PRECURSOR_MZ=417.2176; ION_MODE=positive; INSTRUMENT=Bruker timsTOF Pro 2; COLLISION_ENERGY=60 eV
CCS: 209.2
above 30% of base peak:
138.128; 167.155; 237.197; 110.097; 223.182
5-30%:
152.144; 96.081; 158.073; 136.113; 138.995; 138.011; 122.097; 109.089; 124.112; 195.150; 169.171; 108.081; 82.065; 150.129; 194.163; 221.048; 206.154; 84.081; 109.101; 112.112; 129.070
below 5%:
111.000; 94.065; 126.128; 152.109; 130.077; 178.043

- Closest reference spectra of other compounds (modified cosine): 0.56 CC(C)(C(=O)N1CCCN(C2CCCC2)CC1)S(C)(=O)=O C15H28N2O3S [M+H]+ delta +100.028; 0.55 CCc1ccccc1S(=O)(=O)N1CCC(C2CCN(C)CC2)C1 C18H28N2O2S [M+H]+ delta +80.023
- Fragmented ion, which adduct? [M+H]+
- Formula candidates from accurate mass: C13H31Cl2FN10 (+2.2 ppm), C21H29ClN6O (+2.9 ppm), C17H34ClFN2O6 (+3.3 ppm); 107 CHNOPSFCl formulas within 10 ppm
- Elemental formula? C21H29ClN6O
- MS2 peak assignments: 237.197 C14H25N2O+, 223.182 C13H23N2O+, 167.155 C10H19N2+, 138.128 C9H16N+, 110.097 C7H12N+
- Candidate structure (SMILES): CCC(C(=O)N1CCCC2(CCN(C)CC2)C1)n1nnc(-c2ccc(Cl)cc2)n1
